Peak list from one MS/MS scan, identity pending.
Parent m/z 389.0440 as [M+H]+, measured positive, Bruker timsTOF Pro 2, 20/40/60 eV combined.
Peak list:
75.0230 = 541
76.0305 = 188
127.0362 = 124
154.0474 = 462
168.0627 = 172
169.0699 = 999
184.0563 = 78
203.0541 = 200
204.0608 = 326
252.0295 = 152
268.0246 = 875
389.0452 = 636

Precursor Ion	C15H15F2N2O4S2+
Formula	C15H14F2N2O4S2
Rdbe	9
Groups	aniline nitrogen; sulfonamide; benzene ring; aryl fluoride
Smiles	O=S(=O)(Nc1cc(F)cc(F)c1)c1ccc(S(=O)(=O)NC2CC2)cc1
Name	N1-cyclopropyl-N4-(3,5-difluorophenyl)benzene-1,4-disulfonamide
